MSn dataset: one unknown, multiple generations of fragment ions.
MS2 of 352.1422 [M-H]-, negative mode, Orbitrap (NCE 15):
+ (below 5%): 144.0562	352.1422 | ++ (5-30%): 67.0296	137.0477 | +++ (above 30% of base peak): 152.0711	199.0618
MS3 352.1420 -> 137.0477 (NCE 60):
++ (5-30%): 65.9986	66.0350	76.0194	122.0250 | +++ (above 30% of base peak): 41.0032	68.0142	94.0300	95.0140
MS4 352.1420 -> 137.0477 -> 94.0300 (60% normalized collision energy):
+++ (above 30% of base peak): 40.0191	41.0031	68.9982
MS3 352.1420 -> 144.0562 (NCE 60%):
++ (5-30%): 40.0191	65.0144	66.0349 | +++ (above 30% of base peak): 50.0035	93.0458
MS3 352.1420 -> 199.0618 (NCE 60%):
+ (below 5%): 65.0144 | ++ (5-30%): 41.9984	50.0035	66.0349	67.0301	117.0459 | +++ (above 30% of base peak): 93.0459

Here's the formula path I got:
C18H18N5O3- -(C10H12N2O3)-> C8H6N3-
C18H18N5O3- -(C8H11NO2)-> C10H7N4O-
Question: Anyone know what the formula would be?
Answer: C18H19N5O3
Question: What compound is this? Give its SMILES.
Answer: COc1ccc(OC)c(NC(=O)NCc2cccnc2-n2ccnc2)c1
